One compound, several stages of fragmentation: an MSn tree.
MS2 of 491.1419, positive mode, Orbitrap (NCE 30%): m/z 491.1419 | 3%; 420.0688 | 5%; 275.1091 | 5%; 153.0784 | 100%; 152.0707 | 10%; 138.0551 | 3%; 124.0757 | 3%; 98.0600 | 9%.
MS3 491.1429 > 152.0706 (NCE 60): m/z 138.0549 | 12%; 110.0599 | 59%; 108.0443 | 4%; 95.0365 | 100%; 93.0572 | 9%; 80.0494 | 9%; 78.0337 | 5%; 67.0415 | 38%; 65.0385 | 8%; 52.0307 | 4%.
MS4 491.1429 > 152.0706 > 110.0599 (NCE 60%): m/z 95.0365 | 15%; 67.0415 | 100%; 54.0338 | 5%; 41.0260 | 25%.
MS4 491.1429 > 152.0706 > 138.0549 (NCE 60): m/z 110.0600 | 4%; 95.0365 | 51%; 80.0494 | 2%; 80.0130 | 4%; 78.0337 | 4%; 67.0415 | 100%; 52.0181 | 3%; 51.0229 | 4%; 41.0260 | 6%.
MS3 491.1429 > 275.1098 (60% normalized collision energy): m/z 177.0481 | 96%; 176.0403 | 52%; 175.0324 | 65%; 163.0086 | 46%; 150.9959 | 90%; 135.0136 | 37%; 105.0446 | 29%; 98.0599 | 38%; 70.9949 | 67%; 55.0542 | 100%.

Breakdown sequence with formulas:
C22H27N4O5S2+ -(C14H17N3O3S2)-> C8H10NO2+ -(C2H2O)-> C6H8NO+
C22H27N4O5S2+ -(C14H17N3O3S2)-> C8H10NO2+ -(CH2)-> C7H8NO2+
What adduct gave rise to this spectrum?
[M+H]+
Neutral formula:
C22H26N4O5S2
Chemical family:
Benzenoids > Benzene and substituted derivatives > Sulfanilides
Please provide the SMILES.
COc1ccc(NS(=O)(=O)c2cc(-c3nc(C)c(C(=O)N4CCCC4)s3)n(C)c2)c(OC)c1
